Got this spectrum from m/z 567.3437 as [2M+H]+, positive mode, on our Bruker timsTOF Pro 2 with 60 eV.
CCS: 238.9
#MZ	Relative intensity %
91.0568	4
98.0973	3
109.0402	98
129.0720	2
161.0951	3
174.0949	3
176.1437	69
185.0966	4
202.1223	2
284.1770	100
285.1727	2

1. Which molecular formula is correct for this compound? C17H21N3O
2. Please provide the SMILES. Cc1[nH]ncc1C(=O)N1CCCC(c2ccccc2)CC1
3. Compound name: 1-(5-methyl-1H-pyrazole-4-carbonyl)-4-phenylazepane
